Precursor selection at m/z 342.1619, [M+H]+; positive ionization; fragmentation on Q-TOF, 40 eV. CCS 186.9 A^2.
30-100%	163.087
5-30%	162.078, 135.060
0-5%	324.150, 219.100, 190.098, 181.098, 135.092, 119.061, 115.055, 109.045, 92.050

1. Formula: C19H20FN3O2
2. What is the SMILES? O=C(NC1CC1c1ccc(F)cc1)c1cc(N2CCOCC2)ccn1
3. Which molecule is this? N-[(1R,2S)-2-(4-fluorophenyl)cyclopropyl]-4-(morpholin-4-yl)pyridine-2-carboxamide
